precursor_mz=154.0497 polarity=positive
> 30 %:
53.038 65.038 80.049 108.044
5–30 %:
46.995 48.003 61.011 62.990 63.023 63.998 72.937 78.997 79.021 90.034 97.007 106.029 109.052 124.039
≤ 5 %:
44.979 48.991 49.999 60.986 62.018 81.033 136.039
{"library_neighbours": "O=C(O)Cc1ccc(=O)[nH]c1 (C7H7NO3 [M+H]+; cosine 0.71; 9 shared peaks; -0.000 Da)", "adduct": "[M+H]+", "candidate_formulas": "C5H9F2NS (+0.3 ppm), C7H7NO3 (-1.1 ppm)", "formula": "C7H7NO3", "class": "Benzoic acids and derivatives", "smiles": "Nc1cc(C(=O)O)ccc1O", "name": "3-Amino-4-hydroxybenzoic acid", "instrument": "Orbitrap ID-X", "collision_energy": "NCE 60"}
